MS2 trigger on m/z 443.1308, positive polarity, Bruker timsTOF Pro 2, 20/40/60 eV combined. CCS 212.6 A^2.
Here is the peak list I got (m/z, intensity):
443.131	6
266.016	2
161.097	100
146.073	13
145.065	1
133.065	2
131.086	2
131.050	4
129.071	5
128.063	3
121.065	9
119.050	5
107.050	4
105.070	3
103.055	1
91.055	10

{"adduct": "[M+H]+", "neutral_mass": "442.1230", "candidate_formulas": "C22H23ClN4O2S (+1.1 ppm), C18H19N8O4P (-7.2 ppm), C19H19ClN8O3 (-7.6 ppm), C17H20ClF5N4O2 (+9.1 ppm); 297 CHNOPSFCl formulas within 10 ppm", "formula": "C22H23ClN4O2S", "diagnostic_ions": "91.055 = benzyl/tropylium", "smiles": "COc1ccc(C(NC(=O)CSc2nnc(-c3ccc(Cl)cc3)n2C)C2CC2)cc1"}
